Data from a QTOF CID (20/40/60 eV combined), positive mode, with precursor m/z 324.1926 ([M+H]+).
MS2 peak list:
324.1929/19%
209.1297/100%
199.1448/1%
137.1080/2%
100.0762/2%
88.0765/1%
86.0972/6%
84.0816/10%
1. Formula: C16H25N3O4
2. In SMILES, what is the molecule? c12c(CNC(C(=O)N3CCOCC3)C(C)C)noc1CCOC2
